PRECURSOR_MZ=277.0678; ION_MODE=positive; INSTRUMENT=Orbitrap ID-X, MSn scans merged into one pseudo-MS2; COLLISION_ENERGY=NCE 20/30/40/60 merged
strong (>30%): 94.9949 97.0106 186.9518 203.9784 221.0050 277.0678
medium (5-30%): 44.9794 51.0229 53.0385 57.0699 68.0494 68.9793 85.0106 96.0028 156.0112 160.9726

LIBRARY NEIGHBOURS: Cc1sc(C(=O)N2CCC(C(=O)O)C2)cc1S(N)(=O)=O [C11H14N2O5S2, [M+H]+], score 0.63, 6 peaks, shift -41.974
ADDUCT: [M+H]+
CANDIDATE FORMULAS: C10H16N2O3S2 (+1.0 ppm), C9H18ClFO4S (+2.5 ppm), C7H14F2N2O5S (+5.0 ppm); 22 CHNOPSFCl formulas within 5 ppm
FORMULA: C10H16N2O3S2
SMILES: CCC(C)NC(=O)c1cc(S(N)(=O)=O)c(C)s1
